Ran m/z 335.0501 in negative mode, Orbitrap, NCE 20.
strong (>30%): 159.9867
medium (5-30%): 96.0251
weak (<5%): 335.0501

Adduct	[M-H]-
Neutral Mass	336.0580
Candidate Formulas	C13H15F3N2OS2 (-1.2 ppm), C15H13FN2O4S (-1.9 ppm), C21H8F4 (+3.5 ppm), C15H10F2N2O5 (+4.8 ppm); 59 CHNOPSFCl formulas within 5 ppm
Formula	C15H13FN2O4S
Groups	carboxylic acid, sulfonamide, benzene ring, pyridine, aryl fluoride
Name	(3S)-2-[(5-fluoropyridin-3-yl)sulfonyl]-1,2,3,4-tetrahydroisoquinoline-3-carboxylic acid
Smiles	O=C(O)C1Cc2ccccc2CN1S(=O)(=O)c1cncc(F)c1
